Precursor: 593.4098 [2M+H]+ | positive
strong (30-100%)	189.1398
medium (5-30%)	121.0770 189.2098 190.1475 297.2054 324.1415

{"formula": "C18H24N4", "rdbe": "9", "groups": "secondary amine; pyridine; pyrazole", "smiles": "c1cncc(CNC2CCCc3cn(C4CCCC4)nc32)c1", "name": "2-cyclopentyl-N-[(pyridin-3-yl)methyl]-4,5,6,7-tetrahydro-2H-indazol-7-amine", "instrument": "Bruker timsTOF Pro 2", "collision_energy": "40 eV", "ccs": "233.9"}
